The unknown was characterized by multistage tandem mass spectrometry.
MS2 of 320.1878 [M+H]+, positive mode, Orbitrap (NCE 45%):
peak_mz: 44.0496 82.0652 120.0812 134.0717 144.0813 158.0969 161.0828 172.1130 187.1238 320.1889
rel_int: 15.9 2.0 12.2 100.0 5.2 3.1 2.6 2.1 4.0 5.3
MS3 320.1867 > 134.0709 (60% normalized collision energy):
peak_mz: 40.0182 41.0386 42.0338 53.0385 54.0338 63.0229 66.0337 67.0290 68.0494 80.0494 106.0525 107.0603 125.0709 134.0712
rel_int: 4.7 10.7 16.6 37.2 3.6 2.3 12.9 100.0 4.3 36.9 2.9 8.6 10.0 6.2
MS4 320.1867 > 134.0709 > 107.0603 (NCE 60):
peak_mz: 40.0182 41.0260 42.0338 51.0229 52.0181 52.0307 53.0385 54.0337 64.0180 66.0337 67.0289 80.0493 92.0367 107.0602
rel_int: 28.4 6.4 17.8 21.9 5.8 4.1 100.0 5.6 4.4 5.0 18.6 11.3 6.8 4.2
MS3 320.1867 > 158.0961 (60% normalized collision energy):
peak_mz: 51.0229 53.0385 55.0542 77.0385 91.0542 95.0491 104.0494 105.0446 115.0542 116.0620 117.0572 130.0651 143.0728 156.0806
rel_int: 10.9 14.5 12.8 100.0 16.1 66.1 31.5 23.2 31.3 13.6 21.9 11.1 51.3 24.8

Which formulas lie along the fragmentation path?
C19H22N5+ -(C12H14N2)-> C7H8N3+ -(CHN)-> C6H7N2+
1. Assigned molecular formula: C19H21N5
2. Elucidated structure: n1c(C)cc(N2CCN(c3nccc4ccccc34)CC2)nc1C
